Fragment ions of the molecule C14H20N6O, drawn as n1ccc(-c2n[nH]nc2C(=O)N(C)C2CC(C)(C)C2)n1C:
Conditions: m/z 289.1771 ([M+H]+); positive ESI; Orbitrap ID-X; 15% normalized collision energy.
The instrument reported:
<peaks>
#1 289.1772  100 C14H21N6O+
#2 207.0990  17 C8H11N6O+
#3 55.0543  2 C4H7+
</peaks>
